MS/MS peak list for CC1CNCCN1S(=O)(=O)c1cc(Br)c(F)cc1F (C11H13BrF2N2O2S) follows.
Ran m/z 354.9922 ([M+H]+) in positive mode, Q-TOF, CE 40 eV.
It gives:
+++ (over 30%): 85.076 [C4H9N2+] 254.892 [C6H2BrF2O2S+]
++ (5 to 30%): 99.092 [C5H11N2+] 190.931 [C6H2BrF2+] 206.926 297.935 [C8H7BrF2NO2S+] 354.993 [C11H14BrF2N2O2S+]
+ (up to 5%): 218.938
